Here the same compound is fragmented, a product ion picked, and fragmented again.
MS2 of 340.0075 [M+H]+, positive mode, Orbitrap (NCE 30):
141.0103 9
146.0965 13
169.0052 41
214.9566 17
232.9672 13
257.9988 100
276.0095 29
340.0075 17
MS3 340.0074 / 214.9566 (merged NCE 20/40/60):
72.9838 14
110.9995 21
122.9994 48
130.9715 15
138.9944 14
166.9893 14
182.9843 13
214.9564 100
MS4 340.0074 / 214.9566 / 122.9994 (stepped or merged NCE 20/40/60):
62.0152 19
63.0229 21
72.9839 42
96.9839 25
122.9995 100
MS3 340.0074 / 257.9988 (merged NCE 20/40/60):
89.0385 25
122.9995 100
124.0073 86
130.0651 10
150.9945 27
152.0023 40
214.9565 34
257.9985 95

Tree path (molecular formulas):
C11H15ClNO5S2+, minus C3H11NO2S gives C8H4ClO3S+, minus CO3S gives C7H4Cl+
C11H15ClNO5S2+, minus CH6O2S gives C10H9ClNO3S+
Q: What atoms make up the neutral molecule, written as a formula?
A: C11H14ClNO5S2
Q: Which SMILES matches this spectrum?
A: Cc1c(C(=O)O)cc(Cl)cc1S(=O)(=O)NCC[S+](C)[O-]
